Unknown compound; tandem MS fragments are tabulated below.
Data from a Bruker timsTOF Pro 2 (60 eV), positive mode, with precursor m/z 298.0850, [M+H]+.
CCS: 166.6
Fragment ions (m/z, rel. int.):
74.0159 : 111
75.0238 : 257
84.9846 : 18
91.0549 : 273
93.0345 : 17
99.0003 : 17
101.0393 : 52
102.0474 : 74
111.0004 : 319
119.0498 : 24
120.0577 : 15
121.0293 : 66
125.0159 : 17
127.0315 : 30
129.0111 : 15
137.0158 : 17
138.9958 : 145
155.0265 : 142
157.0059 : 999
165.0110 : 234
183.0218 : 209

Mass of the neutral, [M+H]+ basis: 298.0850 - 1.0073 = 297.0777 Da
Taking C14H16ClNO4 from the 46 candidates at 10 ppm (+3.2 ppm error, RDBE 7).
So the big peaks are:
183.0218 C9H8ClO2+, loss of C5H9NO2
165.0110 C9H6ClO+, loss of C5H11NO3
157.0059 C7H6ClO2+, loss of C7H11NO2
138.9958 C7H4ClO+, loss of C7H13NO3
111.0004 C6H4Cl+, loss of C8H13NO4
91.0549 C7H7+, loss of C7H10ClNO4; benzyl/tropylium
75.0238 C6H3+, loss of C8H14ClNO4
These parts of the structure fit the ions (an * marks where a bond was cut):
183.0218 *Cc1cc(Cl)c2c(c1)OCCO2
So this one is (2R)-1-[(8-chloro-2,3-dihydro-1,4-benzodioxin-6-yl)methyl]pyrrolidine-2-carboxylic acid, C14H16ClNO4, with SMILES c1(CN2CCCC2C(=O)O)cc(Cl)c2c(c1)OCCO2.
